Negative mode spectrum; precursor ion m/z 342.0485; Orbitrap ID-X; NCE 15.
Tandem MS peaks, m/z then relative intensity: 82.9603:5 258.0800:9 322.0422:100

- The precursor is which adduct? [M-H]-
- Exact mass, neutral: 343.0558
- Write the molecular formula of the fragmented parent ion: C14H14ClFN3O2S-
- What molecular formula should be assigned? C14H15ClFN3O2S
- From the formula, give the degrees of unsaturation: 8
- Groups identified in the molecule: sulfonamide, benzene ring, piperidine, imidazole, aryl fluoride, aryl chloride
- SMILES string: O=S(=O)(c1cc(Cl)ccc1F)N1CCCC(c2ncc[nH]2)C1
